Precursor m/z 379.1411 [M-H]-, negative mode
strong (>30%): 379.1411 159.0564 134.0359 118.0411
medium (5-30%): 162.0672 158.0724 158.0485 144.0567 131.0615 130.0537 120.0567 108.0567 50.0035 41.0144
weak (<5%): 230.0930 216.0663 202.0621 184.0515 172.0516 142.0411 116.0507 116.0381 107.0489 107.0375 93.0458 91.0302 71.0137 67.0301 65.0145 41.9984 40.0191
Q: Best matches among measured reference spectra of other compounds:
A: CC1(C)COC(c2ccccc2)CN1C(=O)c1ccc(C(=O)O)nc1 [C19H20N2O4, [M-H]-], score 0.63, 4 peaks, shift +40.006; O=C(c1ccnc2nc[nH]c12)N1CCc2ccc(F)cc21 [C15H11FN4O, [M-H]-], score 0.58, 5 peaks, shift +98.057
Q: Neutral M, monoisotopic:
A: 380.1485
Q: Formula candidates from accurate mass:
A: C20H20N4O4 (-0.2 ppm), C20H28O3S2 (+1.0 ppm), C13H17FN10O3 (+3.9 ppm); 53 CHNOPSFCl formulas within 5 ppm
Q: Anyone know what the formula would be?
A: C20H20N4O4
Q: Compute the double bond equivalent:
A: 13
Q: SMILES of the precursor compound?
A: COc1ccccc1N1CC(C(=O)N2CCC(=O)Nc3ccncc32)CC1=O
Q: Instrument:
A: Orbitrap ID-X, MSn scans merged into one pseudo-MS2
Q: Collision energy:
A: stepped or merged NCE 20/40/45/60
